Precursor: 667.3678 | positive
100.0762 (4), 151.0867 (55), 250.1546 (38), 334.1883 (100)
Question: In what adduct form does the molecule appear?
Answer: [2M+H]+
Question: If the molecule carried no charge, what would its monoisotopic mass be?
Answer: 333.1801
Question: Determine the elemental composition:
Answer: C16H23N5O3
Question: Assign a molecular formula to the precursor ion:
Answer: C32H47N10O6+
Question: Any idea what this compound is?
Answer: 5-[(2R,4R)-1-(3-tert-butyl-1H-pyrazole-5-carbonyl)-4-methoxypyrrolidin-2-yl]-3-methyl-1,2,4-oxadiazole
Question: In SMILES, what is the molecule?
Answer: COC1CC(c2nc(C)no2)N(C(=O)c2cc(C(C)(C)C)n[nH]2)C1
Question: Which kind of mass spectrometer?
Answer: Bruker timsTOF Pro 2
Question: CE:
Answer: stepped 20/40/60 eV
Question: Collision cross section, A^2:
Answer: 268.6
